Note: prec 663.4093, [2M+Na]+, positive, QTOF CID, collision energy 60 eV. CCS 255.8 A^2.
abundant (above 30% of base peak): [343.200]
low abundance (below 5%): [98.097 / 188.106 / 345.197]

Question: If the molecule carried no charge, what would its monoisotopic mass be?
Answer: 320.2100
Question: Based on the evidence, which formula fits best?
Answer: C18H28N2O3
Question: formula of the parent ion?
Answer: C36H56N4NaO6+
Question: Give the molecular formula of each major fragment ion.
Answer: 343.200 C18H28N2NaO3+; 98.097 C6H12N+
Question: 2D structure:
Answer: COC1CCC(NC(=O)N2CCCCCC2c2ccco2)CC1
